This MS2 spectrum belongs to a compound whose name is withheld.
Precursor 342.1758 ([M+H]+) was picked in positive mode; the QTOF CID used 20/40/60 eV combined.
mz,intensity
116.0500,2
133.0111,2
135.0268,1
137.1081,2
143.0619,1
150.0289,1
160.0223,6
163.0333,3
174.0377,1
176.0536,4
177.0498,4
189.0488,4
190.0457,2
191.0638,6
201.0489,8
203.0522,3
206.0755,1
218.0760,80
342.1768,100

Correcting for [M+H]+, the parent compound comes out at 342.1758 - 1.0073 = 341.1685 Da.
Formula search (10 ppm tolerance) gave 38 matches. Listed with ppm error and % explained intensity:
C15H24FN5OS -0.1 ppm, 93%
C13H26F2N3O3P +1.6 ppm, 89%
C12H22F3N5O3 +3.1 ppm, 94%
C18H23N5S +3.2 ppm, 96%
C17H25ClFN3O +4.4 ppm, 83%
Result: C18H23N5S (+3.2 ppm, RDBE 10). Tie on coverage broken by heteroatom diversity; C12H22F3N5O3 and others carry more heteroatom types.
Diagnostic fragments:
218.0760 C11H12N3S+, loss of C7H12N2
201.0489 C11H9N2S+, loss of C7H15N3
191.0638 C10H11N2S+, loss of C8H13N3
189.0488 C10H9N2S+, loss of C8H15N3
Substructures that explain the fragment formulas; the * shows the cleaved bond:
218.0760 *Cc1nc(N)c2c3c(sc2n1)CCCC3
201.0489 *Cc1nc(*)c2c3c(sc2n1)CCCC3
191.0638 *c1nc(*)c2c3c(sc2n1)CCCC3
189.0488 *c1nc(*)c2c3c(sc2n1)CCCC3
This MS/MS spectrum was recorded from s1c2c(c3c(N)nc(CN4CCC(C)(C#N)CC4)nc13)CCCC2, which has the formula C18H23N5S.
